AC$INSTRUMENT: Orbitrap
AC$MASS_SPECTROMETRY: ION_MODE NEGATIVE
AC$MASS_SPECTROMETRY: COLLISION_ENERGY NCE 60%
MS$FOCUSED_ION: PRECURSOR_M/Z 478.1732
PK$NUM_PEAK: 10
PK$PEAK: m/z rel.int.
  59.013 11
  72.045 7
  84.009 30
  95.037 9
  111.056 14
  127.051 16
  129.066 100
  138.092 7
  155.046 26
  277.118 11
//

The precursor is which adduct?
[M+Cl]-
Q: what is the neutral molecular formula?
C23H29N3O6
Which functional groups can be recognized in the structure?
carboxylic acid, amide, alcohol, benzene ring, pyrrolidine
Chemical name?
VHL Ligand 8
Compound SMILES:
C(CC(=O)O)(NC(=O)C1CC(O)CN1C(=O)C(c1cc(C)no1)C(C)C)c1ccccc1
